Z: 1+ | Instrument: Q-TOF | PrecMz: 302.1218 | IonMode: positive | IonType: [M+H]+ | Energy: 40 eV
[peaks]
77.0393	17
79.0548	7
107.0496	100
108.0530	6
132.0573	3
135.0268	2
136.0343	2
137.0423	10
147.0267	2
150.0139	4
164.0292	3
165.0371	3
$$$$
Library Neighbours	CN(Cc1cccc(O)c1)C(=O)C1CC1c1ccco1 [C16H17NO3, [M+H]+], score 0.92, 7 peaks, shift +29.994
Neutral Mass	301.1136
Formula	C17H19NO2S
Diagnostic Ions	77.0393 = phenyl
Groups	amide; phenol; benzene ring; thiophene
Smiles	c1cc(C)sc1C1CC1C(=O)N(C)Cc1cccc(O)c1
Name	N-[(3-hydroxyphenyl)methyl]-N-methyl-2-(5-methylthiophen-2-yl)cyclopropane-1-carboxamide
